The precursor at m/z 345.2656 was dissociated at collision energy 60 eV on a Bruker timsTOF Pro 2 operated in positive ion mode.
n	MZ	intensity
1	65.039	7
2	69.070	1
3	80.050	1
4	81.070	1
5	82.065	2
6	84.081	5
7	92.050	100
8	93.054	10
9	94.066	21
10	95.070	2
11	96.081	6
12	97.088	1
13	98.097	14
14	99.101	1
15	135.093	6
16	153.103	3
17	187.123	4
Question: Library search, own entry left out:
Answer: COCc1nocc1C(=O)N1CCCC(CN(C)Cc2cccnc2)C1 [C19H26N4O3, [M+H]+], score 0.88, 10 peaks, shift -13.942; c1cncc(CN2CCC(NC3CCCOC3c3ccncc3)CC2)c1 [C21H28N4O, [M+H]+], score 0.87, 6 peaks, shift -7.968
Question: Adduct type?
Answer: [M+H]+
Question: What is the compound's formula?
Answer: C20H32N4O
Question: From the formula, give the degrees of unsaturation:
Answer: 7
Question: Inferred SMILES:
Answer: CN(Cc1cccnc1)CC1CCCN(C(=O)NCC2CCCC2)C1
